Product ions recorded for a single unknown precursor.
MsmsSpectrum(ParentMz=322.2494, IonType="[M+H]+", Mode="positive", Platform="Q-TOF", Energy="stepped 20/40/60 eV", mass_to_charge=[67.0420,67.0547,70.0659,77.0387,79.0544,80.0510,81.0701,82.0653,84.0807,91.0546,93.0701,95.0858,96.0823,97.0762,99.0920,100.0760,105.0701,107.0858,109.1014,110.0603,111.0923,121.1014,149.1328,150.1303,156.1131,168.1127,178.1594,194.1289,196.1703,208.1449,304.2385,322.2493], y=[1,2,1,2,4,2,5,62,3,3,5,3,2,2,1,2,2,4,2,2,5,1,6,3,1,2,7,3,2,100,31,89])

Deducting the [M+H]+ adduct from the precursor gives 322.2494 - 1.0073 = 321.2421 Da.
10 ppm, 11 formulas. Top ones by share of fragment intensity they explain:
C18H31N3O2 +1.5 ppm, 97%
C13H32ClN7 +4.2 ppm, 39%
C11H28FN9O +6.3 ppm, 48%
C14H27N9 +9.9 ppm, 45%
C18H31N3O2 explains the most fragment signal, so it is taken as the formula (+1.5 ppm, 5 rings plus double bonds).
Fragment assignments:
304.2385 C18H30N3O+, loss of water (H2O)
208.1449 C11H18N3O+, loss of C7H14O
178.1594 C12H20N+, loss of C6H12N2O2
149.1328 C11H17+, loss of C7H15N3O2
111.0923 C6H11N2+, loss of C12H21NO2
107.0858 C8H11+, loss of C10H21N3O2
93.0701 C7H9+, loss of C11H23N3O2
82.0653 C5H8N+, loss of C13H24N2O2
81.0701 C6H9+, loss of C12H23N3O2
Substructure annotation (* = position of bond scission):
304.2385 *C1(C)CCCCC1C1CCCN1CC(=O)N(CC)CCC#N
208.1449 *C1CCCN1CC(=O)N(CC)CCC#N
178.1594 *CN1CCCC1C1CCCCC1(*)C
93.0701 *C1CCCCC1(*)C
Verdict: CCN(CCC#N)C(=O)CN1CCCC1C1CCCCC1(C)O (formula C18H31N3O2).
